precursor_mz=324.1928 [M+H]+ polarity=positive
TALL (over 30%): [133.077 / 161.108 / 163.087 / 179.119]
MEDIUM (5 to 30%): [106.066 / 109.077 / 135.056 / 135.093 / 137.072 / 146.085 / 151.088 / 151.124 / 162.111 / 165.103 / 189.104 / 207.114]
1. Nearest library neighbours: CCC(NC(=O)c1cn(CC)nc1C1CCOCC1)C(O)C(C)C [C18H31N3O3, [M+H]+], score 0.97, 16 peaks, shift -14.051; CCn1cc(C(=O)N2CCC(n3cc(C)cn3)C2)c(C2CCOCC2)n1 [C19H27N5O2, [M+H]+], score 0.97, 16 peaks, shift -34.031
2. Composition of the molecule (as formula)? C16H25N3O4
3. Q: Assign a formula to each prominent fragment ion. 207.114 C11H15N2O2+, 189.104 C11H13N2O+, 179.119 C10H15N2O+, 163.087 C9H11N2O+, 161.108 C10H13N2+, 151.124 C9H15N2+, 135.093 C8H11N2+, 133.077 C8H9N2+
4. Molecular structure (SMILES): CCn1cc(C(=O)NC2COCC2OC)c(C2CCOCC2)n1
5. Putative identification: rac-1-ethyl-N-[(3R,4R)-4-methoxyoxolan-3-yl]-3-(oxan-4-yl)-1H-pyrazole-4-carboxamide
6. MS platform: Bruker timsTOF Pro 2
7. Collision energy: 40 eV
8. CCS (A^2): 179.8
